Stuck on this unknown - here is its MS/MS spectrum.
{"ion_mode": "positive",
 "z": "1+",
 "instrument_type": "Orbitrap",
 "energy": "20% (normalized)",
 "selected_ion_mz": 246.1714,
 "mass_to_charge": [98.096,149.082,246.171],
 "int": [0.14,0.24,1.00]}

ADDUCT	[M+H]+
NEUTRAL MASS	245.1640
PRECURSOR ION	C13H20N5+
FRAGMENTS	149.082 C7H9N4+; 98.096 C6H12N+
FORMULA	C13H19N5
SMILES	CC1CCNCC1N(C)c1ncnc2[nH]ccc12
